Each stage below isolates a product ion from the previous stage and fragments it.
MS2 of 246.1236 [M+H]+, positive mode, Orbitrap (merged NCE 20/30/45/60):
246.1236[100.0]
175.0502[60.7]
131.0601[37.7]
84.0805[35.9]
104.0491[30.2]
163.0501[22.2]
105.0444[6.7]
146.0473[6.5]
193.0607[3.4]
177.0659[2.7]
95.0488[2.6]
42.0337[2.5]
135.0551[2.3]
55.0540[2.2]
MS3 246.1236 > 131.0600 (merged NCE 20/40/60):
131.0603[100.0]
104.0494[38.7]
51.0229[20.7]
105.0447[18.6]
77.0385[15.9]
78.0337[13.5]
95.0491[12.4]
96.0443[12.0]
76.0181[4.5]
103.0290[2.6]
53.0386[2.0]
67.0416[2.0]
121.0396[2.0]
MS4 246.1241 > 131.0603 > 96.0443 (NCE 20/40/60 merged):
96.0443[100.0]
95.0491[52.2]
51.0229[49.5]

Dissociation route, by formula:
C13H16N3O2+ -(C5H9NO2)-> C8H7N2+
formula	C13H15N3O2
smiles	O=C(O)c1cccn2cc(CN3CCCC3)nc12
